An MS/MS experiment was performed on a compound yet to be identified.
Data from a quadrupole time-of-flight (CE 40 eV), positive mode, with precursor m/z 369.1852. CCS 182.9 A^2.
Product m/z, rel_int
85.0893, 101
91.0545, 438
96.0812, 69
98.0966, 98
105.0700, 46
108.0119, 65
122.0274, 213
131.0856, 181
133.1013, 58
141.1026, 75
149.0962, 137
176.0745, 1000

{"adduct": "[M+H]+", "formula": "C18H28N2O4S", "smiles": "CC(c1ccccc1)C(C)(O)C(=O)NCC1CCN(S(C)(=O)=O)CC1"}
